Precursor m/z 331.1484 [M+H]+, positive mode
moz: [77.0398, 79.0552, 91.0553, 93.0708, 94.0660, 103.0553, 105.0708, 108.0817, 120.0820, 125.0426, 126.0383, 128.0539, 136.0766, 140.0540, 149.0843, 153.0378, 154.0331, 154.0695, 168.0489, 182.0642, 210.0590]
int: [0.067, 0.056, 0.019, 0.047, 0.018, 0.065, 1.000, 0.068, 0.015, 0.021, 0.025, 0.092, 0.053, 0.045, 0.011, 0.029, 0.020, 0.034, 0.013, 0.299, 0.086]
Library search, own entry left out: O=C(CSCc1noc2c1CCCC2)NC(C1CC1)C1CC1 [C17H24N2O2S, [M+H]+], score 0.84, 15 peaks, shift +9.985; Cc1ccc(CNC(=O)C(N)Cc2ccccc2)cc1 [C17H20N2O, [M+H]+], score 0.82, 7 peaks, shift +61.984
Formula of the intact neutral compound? C18H22N2O2S
Annotate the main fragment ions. 210.0590 C10H12NO2S+; 182.0642 C9H12NOS+; 128.0539 C6H10NS+; 108.0817 C7H10N+; 105.0708 C8H9+; 103.0553 C8H7+; 79.0552 C6H7+; 77.0398 C6H5+
Motif-indicating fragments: 77.0398 = phenyl
What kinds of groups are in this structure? amide; thioether; benzene ring
Compound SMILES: c1ccccc1C(C)NC(=O)CSCc1noc2c1CCCC2
Instrument: Bruker timsTOF Pro 2
Which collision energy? 40 eV
Collision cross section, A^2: 184.1
